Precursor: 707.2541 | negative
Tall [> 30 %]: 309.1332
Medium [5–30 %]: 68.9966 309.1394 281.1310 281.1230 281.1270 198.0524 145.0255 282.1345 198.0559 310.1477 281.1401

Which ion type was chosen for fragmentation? [2M-H]-
From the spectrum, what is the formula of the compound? C16H17F3N4O2
Compound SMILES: O=C(O)C(c1ccccc1C(F)(F)F)N1CCCC(n2ccnn2)C1
Instrument: Bruker timsTOF Pro 2
Which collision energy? 40 eV
CCS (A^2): 249.8
